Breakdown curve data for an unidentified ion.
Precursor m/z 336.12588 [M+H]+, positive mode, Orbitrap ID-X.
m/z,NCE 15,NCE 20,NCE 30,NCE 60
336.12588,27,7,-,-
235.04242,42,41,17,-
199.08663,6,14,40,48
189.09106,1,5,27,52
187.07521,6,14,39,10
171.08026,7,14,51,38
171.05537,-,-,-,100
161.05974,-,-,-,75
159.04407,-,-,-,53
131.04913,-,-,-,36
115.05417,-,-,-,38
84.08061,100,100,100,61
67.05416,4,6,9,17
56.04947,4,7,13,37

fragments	235.04242 C12H11O3S+; 171.08026 C12H11O+; 115.05417 C9H7+; 84.08061 C5H10N+; 67.05416 C5H7+; 56.04947 C3H6N+
formula	C17H21NO4S
smiles	CCOc1ccc2cc(S(=O)(=O)NCC3CCCO3)ccc2c1
